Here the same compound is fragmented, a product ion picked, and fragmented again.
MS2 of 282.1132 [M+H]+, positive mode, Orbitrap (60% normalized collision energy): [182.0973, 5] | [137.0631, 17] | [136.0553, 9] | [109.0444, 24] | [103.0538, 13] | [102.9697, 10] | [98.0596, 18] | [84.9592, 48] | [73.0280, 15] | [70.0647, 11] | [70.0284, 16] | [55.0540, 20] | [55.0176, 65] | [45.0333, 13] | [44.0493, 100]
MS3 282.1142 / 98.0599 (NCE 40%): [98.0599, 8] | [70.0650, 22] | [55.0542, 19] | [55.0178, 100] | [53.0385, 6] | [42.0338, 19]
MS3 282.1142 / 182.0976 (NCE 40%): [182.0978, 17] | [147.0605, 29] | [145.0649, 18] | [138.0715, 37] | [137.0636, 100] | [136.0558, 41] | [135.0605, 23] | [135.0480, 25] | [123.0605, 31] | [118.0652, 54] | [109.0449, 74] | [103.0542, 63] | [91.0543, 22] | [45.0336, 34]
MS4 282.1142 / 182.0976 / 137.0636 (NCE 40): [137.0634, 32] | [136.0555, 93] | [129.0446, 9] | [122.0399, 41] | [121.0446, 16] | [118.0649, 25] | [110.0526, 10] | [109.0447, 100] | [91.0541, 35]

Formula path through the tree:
C14H17FNO4+, minus C9H9FO3 gives C5H8NO+
C14H17FNO4+, minus C4H4O3 gives C10H13FNO+, minus C2H5O gives C8H8FN+
{"formula": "C14H16FNO4", "smiles": "O=C(O)CCC(=O)N1CCOC(c2ccc(F)cc2)C1"}
